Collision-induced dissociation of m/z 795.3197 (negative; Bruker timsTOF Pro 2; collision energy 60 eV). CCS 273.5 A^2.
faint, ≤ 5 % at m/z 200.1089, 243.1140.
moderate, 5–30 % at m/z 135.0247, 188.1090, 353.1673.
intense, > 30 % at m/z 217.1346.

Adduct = [2M-H]-
Neutral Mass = 398.1642
Formula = C22H23FN2O4
Fragments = 353.1673 C21H22FN2O2-; 217.1346 C13H17N2O-; 135.0247 C8H4FO-
Smiles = O=C(NC(C(=O)O)c1ccccc1)C1CCCN(C(=O)Cc2ccc(F)cc2)C1
